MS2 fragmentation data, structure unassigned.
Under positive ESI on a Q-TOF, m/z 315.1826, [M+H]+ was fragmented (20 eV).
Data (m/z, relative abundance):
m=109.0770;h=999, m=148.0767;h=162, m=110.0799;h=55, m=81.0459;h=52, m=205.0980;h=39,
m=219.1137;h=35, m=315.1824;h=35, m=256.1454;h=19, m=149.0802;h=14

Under [M+H]+, neutral M equals 315.1826 - 1.0073 = 314.1753 Da.
Taking C17H22N4O2 from the 27 candidates at 10 ppm (+3.3 ppm error, RDBE 9).
Given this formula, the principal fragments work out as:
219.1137 C12H15N2O2+, loss of C5H8N2
205.0980 C11H13N2O2+, loss of C6H10N2
148.0767 C9H10NO+, loss of C8H13N3O
109.0770 C6H9N2+, loss of C11H14N2O2
81.0459 C4H5N2+, loss of C13H18N2O2
Possible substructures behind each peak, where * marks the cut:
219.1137 *CN(C)C(=O)C1NCCOc2ccccc21
205.0980 *N(C)C(=O)C1NCCOc2ccccc21
148.0767 *C1NCCOc2ccccc21
109.0770 *Cc1cnn(CC)c1
Confirmed: CCn1cc(CN(C)C(=O)C2NCCOc3ccccc32)cn1 (C17H22N4O2).
